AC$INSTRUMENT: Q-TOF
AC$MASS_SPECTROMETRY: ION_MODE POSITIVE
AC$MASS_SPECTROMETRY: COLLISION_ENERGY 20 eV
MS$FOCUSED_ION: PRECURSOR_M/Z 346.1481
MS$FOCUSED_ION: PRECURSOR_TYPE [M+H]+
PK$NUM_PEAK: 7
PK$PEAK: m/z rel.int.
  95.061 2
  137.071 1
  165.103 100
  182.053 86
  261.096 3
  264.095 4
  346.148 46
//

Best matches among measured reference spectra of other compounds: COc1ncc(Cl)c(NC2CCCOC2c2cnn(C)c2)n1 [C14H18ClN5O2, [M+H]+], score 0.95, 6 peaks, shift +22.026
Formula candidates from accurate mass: C17H17F2N5O (+2.0 ppm), C11H28ClN5OS2 (-4.5 ppm), C11H20ClN9O2 (-5.9 ppm), C19H20FNO4 (+9.2 ppm); 57 CHNOPSFCl formulas within 10 ppm
Which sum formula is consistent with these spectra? C17H17F2N5O
What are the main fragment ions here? 264.095 C13H12F2N3O+, 182.053 C8H6F2N3+, 165.103 C9H13N2O+
Going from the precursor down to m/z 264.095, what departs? C4H6N2
What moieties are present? benzene ring, pyrazole, pyrimidine, aryl fluoride
Compound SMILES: Cn1cc(C2OCCCC2Nc2ncnc3cc(F)c(F)cc23)cn1
